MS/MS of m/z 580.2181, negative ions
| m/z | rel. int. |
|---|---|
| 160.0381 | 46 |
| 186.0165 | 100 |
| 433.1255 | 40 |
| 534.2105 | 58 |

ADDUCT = [M+HCOO]-
FORMULA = C29H28F3N5O2
FRAGMENTS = 534.2105 C29H27F3N5O2-; 160.0381 C7H5F3N-
NAME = AMG-47a
SMILES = Cc1ccc(C(=O)Nc2cccc(C(F)(F)F)c2)cc1-c1ccc2nc(NCCN3CCOCC3)ncc2c1
INSTRUMENT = Orbitrap ID-X
COLLISION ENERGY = NCE 60
